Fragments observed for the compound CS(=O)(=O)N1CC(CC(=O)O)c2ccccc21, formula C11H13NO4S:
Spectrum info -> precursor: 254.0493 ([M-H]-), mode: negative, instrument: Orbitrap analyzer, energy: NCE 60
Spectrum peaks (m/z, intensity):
strong (>30%): 130.0656 63.9619 76.9697 78.9853
medium (5-30%): 132.0813 116.0500
weak (<5%): 48.9748 41.9981 146.0605 128.0501 58.0055 144.0447
